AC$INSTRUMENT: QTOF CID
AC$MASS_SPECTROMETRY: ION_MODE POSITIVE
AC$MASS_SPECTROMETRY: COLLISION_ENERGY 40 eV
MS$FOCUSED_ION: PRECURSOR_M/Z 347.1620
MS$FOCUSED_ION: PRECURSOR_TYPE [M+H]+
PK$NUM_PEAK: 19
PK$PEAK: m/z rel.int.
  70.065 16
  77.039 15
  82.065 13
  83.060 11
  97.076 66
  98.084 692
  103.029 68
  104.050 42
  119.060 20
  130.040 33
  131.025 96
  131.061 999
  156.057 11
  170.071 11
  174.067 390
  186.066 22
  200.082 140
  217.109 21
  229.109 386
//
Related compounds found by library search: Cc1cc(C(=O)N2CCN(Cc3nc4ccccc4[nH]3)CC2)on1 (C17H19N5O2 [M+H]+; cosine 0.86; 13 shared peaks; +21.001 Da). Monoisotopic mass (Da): 346.1542. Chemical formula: C19H18N6O. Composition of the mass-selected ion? C19H19N6O+. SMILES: N#Cc1ccc(C(=O)N2CCN(Cc3nc4ccccc4[nH]3)CC2)nc1. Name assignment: 6-{4-[(1H-1,3-benzodiazol-2-yl)methyl]piperazine-1-carbonyl}pyridine-3-carbonitrile.
